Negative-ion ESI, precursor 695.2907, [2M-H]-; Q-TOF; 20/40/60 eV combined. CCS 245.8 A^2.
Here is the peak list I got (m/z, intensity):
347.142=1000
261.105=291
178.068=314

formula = C18H21FN2O4
rdbe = 9
smiles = CC(CN(C(=O)c1cc(N2CCCC2=O)ccc1F)C1CC1)C(=O)O
